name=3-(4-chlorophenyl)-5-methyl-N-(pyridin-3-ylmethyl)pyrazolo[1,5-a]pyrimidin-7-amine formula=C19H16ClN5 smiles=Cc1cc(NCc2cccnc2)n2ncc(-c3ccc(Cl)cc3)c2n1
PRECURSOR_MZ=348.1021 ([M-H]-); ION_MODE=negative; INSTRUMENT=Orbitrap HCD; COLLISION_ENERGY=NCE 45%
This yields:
[157.0766  23; 242.0480  100; 256.0514  41; 348.1015  85]
